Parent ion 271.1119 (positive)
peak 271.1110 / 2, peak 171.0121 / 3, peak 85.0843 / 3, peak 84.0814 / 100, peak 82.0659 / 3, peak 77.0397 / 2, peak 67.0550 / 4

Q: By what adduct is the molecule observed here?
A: [M+H]+
Q: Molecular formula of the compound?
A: C12H18N2O3S
Q: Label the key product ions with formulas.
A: 84.0814 C5H10N+, 67.0550 C5H7+
Q: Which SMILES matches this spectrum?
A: COc1ccccc1S(=O)(=O)NC(CN)C1CC1
Q: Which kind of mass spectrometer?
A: Bruker timsTOF Pro 2
Q: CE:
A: 20/40/60 eV combined
Q: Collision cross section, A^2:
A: 161.3
